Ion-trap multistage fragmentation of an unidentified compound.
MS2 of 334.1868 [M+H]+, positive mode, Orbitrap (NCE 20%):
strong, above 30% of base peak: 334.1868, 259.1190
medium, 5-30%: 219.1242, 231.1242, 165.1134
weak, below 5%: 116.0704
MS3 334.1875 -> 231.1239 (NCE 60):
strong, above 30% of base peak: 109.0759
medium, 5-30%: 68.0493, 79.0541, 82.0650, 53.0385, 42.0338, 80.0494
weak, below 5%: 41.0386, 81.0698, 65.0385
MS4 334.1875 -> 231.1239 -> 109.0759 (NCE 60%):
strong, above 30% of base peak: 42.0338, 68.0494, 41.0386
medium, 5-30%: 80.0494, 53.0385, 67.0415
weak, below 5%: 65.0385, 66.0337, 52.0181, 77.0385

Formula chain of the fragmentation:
C16H24N5O3+ -(C4H9NO2)-> C12H15N4O+ -(C6H6N2O)-> C6H9N2+
Determine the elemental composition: C16H23N5O3
Structure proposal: CCc1cc(=O)n(CC(=O)NCCOC)c(-n2nc(C)cc2C)n1
What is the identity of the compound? 2-(2-(3,5-dimethyl-1H-pyrazol-1-yl)-4-ethyl-6-oxopyrimidin-1(6H)-yl)-N-(2-methoxyethyl)acetamide
